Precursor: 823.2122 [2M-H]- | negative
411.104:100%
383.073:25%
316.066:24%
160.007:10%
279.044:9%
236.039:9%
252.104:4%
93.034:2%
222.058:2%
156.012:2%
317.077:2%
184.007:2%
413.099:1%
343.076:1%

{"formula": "C21H20N2O5S", "smiles": "O=C(NC1CCOc2ccccc21)c1cccc(S(=O)(=O)NCc2ccco2)c1", "instrument": "Bruker timsTOF Pro 2", "collision_energy": "60 eV", "ccs": "261.8"}
